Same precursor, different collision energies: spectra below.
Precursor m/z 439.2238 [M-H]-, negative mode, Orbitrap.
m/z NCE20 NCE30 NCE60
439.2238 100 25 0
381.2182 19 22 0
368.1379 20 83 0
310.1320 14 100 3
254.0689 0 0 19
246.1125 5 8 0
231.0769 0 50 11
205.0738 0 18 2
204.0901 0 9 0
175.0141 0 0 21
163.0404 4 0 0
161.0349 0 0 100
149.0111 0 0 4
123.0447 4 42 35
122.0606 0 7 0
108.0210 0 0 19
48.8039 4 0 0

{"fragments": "381.2182 C23H29N2O3-, 368.1379 C20H20N2O5-, 310.1320 C18H18N2O3-, 254.0689 C14H10N2O3-, 231.0769 C12H11N2O3-, 123.0447 C7H7O2-, 108.0210 C6H4O2-", "formula": "C25H32N2O5", "smiles": "COc1cccc(OCC(=O)Nc2ccc3c(c2)N(CCC(C)C)C(=O)C(C)(C)CO3)c1"}
